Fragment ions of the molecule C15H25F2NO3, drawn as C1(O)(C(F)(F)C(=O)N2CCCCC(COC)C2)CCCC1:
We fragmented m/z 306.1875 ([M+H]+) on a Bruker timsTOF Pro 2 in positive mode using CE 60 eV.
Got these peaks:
74.0162:3 "C3H3FO+"
75.0237:4 "C3H4FO+"
77.0400:100
79.0556:19
81.0714:4 "C6H9+"
82.0667:3 "C5H8N+"
91.0555:11
93.0704:4 "C7H9+"
94.0663:3
95.0302:36 "C3H5F2O+"
97.0459:67
99.0615:10 "C6H8F+"
109.0456:13 "C4H7F2O+"
110.0976:9 "C7H12N+"
111.0613:6
112.1135:5 "C7H14N+"
117.0520:8 "C6H7F2+"
125.0409:60
127.0557:3 "C7H8FO+"
136.0568:3 "C5H8F2NO+"
CCS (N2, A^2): 164.7
